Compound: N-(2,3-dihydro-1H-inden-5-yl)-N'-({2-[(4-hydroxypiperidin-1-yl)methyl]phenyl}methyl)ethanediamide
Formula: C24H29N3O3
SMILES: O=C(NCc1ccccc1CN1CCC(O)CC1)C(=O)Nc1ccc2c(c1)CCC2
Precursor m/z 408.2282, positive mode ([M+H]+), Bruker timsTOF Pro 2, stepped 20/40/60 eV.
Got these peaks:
# s [over 30%]
146.061 / 408.230
# m [5 to 30%]
91.055 / 118.066 / 119.051 / 120.081 / 247.145 / 105.070
CCS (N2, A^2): 209.6
